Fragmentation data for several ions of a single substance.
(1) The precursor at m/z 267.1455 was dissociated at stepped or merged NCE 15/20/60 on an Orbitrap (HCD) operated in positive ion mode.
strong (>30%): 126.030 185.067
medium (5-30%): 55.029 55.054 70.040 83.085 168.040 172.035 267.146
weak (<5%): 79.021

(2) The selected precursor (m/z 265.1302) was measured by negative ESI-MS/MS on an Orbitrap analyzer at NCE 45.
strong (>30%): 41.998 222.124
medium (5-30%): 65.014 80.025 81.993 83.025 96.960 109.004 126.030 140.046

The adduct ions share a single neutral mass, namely 266.1382 from 267.1455 as [M+H]+; 266.1375 from 265.1302 as [M-H]-.
Q: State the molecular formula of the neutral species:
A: C12H18N4O3
Q: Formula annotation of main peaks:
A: from the [M+H]+ precursor, 185.067 C6H9N4O3+; 168.040 C6H6N3O3+; 126.030 C4H4N3O2+; 83.085 C6H11+; 55.054 C4H7+
Q: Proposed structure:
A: CN(C(=O)c1[nH]c(=O)[nH]c(=O)c1N)C1CCCCC1
